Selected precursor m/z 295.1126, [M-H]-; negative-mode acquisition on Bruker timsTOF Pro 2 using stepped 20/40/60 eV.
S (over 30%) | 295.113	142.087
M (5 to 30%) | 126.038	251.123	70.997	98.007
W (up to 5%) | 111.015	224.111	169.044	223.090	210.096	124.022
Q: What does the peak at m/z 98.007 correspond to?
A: C4H4NS-
Q: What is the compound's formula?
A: C14H20N2O3S
Q: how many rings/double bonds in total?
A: 6
Q: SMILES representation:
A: Cc1ncsc1CCC(=O)N1CCC(CC(=O)O)CC1
